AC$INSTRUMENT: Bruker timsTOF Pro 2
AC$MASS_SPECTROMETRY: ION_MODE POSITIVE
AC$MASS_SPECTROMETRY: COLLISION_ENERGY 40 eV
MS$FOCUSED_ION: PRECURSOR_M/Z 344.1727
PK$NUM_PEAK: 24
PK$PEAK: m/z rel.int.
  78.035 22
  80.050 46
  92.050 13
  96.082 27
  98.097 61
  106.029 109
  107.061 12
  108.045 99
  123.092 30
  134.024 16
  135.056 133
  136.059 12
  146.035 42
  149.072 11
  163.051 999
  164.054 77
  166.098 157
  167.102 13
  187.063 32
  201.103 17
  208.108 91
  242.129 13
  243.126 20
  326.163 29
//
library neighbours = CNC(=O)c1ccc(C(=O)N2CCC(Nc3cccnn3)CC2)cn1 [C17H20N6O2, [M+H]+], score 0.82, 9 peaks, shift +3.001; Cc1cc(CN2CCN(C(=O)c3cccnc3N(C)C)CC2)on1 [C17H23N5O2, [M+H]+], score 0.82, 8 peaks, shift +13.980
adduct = [M+H]+
candidate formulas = C11H27Cl2N7O (0.0 ppm), C17H21N5O3 (+2.9 ppm), C16H25NO7 (+6.8 ppm), C12H19F2N9O (-7.7 ppm); 42 CHNOPSFCl formulas within 10 ppm
formula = C17H21N5O3
groups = amide; pyridine
smiles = CNC(=O)c1ccc(C(=O)N2CCCCCC2c2noc(C)n2)cn1
